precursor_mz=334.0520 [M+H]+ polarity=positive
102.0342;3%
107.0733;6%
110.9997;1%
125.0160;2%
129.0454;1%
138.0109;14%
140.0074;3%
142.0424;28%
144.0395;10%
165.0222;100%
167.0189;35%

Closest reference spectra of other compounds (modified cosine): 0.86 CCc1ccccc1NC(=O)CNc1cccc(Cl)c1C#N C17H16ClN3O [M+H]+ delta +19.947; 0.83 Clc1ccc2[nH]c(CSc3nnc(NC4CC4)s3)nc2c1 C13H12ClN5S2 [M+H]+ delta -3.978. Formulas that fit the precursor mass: C16H9F2NO5 (-0.5 ppm), C12H14ClFN3O3P (+0.6 ppm), C7H11F4N7S2 (-1.9 ppm), C11H7N7O6 (-3.2 ppm), C16H13Cl2N3O (+3.5 ppm); 88 CHNOPSFCl formulas within 10 ppm. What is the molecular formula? C16H13Cl2N3O. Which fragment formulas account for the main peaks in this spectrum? 165.0222 C8H6ClN2+; 142.0424 C7H9ClN+; 138.0109 C7H5ClN+. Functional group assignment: amide, aniline nitrogen, nitrile, benzene ring, aryl chloride. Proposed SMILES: Cc1c(Cl)cccc1NC(=O)CNc1cccc(Cl)c1C#N. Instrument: Bruker timsTOF Pro 2. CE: 40 eV. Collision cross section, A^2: 175.6.
